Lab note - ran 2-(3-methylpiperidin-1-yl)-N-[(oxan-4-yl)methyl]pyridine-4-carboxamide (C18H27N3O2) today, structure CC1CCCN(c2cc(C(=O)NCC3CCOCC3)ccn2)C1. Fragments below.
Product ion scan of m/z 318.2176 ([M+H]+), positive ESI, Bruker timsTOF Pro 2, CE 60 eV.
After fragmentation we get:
s 30-100% at m/z 78.034 [C5H4N+] 121.040 [C6H5N2O+] 133.040 [C7H5N2O+] 150.066 [C7H8N3O+] 176.131 [C11H16N2+].
m 5-30% at m/z 105.045 [C6H5N2+] 106.053 [C6H6N2+] 107.061 [C6H7N2+].
CCS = 189.1
